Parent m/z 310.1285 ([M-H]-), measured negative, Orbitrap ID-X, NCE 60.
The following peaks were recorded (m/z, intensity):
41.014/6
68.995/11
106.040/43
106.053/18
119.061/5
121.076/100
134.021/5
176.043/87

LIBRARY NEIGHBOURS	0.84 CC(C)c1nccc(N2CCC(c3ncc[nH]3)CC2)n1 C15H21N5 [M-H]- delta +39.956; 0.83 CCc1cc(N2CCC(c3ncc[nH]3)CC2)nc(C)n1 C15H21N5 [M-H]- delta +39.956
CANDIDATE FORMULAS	C14H16F3N5 (0.0 ppm), C9H22N5O5P (-0.3 ppm), C11H23ClFN5S (+3.5 ppm); 11 CHNOPSFCl formulas within 5 ppm
FORMULA	C14H16F3N5
FRAGMENTS	68.995 CF3-
SMILES	Cc1cc(C(F)(F)F)nc(N2CCC(c3ncc[nH]3)CC2)n1
